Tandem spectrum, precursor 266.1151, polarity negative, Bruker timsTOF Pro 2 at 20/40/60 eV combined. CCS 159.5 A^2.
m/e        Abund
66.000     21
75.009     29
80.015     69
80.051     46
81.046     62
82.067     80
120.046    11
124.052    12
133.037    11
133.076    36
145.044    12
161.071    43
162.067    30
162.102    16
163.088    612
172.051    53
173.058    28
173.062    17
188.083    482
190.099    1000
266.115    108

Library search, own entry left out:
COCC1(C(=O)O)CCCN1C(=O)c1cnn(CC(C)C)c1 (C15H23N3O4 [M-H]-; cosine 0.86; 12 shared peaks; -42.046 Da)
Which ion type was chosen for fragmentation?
[M-H]-
Calculate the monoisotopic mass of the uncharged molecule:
267.1219
Possible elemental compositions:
C12H17N3O4 (+1.8 ppm), C9H18FN3O5 (-2.5 ppm), C12H20ClF2NO (+8.3 ppm); 15 CHNOPSFCl formulas within 10 ppm
What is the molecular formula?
C12H17N3O4
Deduce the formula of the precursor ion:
C12H16N3O4-
Functional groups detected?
carboxylic acid; amide; methoxy; pyrrolidine; pyrazole
Structure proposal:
COCC1(C(=O)O)CCCN1C(=O)c1cnn(C)c1
Name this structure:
2-(methoxymethyl)-1-(1-methyl-1H-pyrazole-4-carbonyl)pyrrolidine-2-carboxylic acid
